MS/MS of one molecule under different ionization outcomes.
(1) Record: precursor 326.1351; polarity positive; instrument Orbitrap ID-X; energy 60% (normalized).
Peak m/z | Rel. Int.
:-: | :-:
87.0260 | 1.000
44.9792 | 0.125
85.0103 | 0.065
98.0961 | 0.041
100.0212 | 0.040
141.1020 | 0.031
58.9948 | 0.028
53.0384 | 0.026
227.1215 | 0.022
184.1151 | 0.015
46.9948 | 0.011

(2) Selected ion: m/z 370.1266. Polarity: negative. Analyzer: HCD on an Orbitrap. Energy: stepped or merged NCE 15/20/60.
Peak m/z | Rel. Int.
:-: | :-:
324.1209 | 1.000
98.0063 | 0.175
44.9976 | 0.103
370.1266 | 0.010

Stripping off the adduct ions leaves 325.1278 from 326.1351 as [M+H]+, 325.1284 from 370.1266 as [M+HCOO]-.
Question: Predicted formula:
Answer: C15H23N3OS2
Question: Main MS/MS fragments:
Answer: from the [M+HCOO]- precursor, 324.1209 C15H22N3OS2-, 98.0063 C4H4NS-
Question: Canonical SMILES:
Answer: C1CC(N2CCC(CNC(=O)Nc3cccs3)CC2)CS1
